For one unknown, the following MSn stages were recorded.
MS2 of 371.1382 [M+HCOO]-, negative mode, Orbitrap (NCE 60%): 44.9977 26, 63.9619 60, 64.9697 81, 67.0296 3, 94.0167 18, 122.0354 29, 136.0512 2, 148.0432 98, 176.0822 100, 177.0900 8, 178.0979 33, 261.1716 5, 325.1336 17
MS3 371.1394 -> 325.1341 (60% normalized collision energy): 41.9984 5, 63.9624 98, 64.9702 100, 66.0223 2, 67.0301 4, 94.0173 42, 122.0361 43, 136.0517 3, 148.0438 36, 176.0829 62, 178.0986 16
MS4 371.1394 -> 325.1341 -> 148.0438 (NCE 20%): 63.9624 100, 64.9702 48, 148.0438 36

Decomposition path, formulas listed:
C15H23N4O5S- -(CH2O2)-> C14H21N4O3S- -(C9H11N3O)-> C5H10NO2S-
Formula: C14H22N4O3S
Smiles: O=C(c1cn[nH]c1)N1CCC(S(=O)(=O)N2CCCCC2)CC1
